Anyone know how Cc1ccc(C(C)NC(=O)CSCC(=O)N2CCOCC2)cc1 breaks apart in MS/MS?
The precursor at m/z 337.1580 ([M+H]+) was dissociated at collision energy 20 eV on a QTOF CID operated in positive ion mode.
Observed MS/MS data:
119.0862 = 100% <C9H11+>
219.0808 = 60%
202.0539 = 55% <C8H12NO3S+>
174.0590 = 13% <C7H12NO2S+>
337.1600 = 5% <C17H25N2O3S+>
Collision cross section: 184.7
